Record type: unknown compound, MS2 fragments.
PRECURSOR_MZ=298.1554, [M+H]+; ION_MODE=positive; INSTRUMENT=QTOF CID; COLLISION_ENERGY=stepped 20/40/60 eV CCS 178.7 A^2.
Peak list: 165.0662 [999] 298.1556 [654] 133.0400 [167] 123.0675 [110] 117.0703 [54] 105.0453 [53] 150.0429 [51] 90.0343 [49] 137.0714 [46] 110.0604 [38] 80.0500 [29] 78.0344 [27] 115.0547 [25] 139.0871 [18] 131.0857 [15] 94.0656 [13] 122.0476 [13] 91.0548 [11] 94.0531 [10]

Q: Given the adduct [M+H]+, what is the neutral mass? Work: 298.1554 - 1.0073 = 297.1481 Da.
Within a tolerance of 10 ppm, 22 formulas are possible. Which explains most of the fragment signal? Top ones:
C8H21FN7O2P +1.0 ppm, 23%
C17H19N3O2 +1.3 ppm, 94%
C14H20FN3O3 -2.5 ppm, 94%
C10H16FN9O +6.5 ppm, 33%
Equal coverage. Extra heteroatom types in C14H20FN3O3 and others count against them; C17H19N3O2 stands (+1.3 ppm, RDBE 10).
Top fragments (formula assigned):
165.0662 C8H9N2O2+, loss of C9H11N
150.0429 C7H6N2O2+, loss of C10H14N
137.0714 C7H9N2O+, loss of C10H11NO
133.0400 C7H5N2O+, loss of C10H15NO
123.0675 C7H9NO+, loss of C10H11N2O
117.0703 C9H9+, loss of C8H11N3O2
110.0604 C6H8NO+, loss of C11H12N2O
105.0453 C6H5N2+, loss of C11H15NO2
90.0343 C6H4N+, loss of C11H16N2O2
Assign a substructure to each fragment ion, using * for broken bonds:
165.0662 *C(=O)NCc1ccnc(OC)c1
150.0429 *Oc1cc(CNC(*)=O)ccn1
137.0714 *NCc1ccnc(OC)c1
133.0400 *C(=O)NCc1ccnc(*)c1
Annotated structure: 3-(2,3-dihydro-1H-inden-2-yl)-1-[(2-methoxypyridin-4-yl)methyl]urea (C17H19N3O2), N(C(=O)NCc1ccnc(OC)c1)C1Cc2ccccc2C1
